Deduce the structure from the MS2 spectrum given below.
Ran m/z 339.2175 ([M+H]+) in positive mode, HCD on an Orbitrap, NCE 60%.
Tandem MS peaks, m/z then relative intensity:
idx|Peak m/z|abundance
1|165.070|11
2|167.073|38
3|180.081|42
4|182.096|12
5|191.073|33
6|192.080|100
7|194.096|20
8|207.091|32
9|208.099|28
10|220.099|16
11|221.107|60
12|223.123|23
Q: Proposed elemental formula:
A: C20H26N4O
Q: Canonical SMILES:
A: CCN(CC)C(=O)NC1C=C2c3cccc4[nH]cc(c34)CC2N(C)C1
Q: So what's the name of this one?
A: Lisuride
